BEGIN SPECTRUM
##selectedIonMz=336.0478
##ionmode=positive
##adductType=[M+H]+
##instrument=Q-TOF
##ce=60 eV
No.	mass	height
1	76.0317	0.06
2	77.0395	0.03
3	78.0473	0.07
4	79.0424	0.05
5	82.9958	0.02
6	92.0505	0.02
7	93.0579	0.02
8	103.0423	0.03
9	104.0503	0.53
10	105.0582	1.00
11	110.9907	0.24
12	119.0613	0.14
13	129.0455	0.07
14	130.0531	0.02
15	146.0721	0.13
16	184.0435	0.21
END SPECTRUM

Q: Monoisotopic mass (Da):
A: 335.0398
Q: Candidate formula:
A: C14H13N3O3S2
Q: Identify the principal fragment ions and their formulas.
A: 184.0435 C8H10NO2S+; 146.0721 C8H8N3+; 110.9907 C5H3OS+; 105.0582 C7H7N+; 104.0503 C7H6N+
Q: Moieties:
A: sulfone; aniline nitrogen; benzene ring; thiophene
Q: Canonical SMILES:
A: CS(=O)(=O)c1cccc(NCc2noc(-c3cccs3)n2)c1
